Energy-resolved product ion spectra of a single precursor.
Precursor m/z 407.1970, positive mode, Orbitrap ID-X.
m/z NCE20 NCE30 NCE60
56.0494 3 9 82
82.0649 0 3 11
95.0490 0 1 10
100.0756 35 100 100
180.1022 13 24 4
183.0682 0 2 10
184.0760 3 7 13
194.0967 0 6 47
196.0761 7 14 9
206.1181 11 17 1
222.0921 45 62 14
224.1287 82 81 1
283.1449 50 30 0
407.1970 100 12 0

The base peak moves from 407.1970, C24H27N2O4+, at the lowest energy to 100.0756, C5H10NO+, at the highest.
{"adduct": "[M+H]+", "fragments": "283.1449 C17H19N2O2+; 224.1287 C12H18NO3+; 222.0921 C15H12NO+; 206.1181 C12H16NO2+; 196.0761 C13H10NO+; 194.0967 C14H12N+; 184.0760 C12H10NO+; 180.1022 C10H14NO2+", "formula": "C24H26N2O4", "smiles": "c1ccc(OCC(O)CNCCOc2ccccc2OC)c2c1[nH]c1ccccc12", "name": "carvedilol"}
